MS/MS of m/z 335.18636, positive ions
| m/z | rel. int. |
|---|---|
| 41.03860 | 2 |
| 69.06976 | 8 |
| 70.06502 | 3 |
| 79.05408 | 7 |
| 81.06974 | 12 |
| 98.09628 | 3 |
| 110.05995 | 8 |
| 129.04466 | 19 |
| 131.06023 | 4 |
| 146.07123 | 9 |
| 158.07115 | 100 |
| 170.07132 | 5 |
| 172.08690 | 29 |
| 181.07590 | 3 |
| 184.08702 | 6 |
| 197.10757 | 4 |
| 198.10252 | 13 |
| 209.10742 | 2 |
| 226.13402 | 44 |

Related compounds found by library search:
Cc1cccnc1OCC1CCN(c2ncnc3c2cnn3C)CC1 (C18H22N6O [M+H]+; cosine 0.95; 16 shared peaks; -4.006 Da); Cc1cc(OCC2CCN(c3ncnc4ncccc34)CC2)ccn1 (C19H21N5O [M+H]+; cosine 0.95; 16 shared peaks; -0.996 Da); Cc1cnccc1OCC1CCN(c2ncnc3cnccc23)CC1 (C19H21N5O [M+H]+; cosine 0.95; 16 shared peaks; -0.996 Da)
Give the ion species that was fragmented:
[M+H]+
Formula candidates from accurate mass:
C20H22N4O (-0.8 ppm), C12H26N6O3S (+1.1 ppm), C14H27ClF4N2 (-2.4 ppm), C17H31FOS2 (-2.8 ppm), C15H22F4N4 (+3.1 ppm); 16 CHNOPSFCl formulas within 5 ppm
Suggest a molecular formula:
C20H22N4O
Calculate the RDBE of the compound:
12
Structural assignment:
c1(C)cccnc1OCC1CCN(c2ncnc3ccccc23)CC1
Instrument:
Orbitrap ID-X
Energy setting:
60% (normalized)
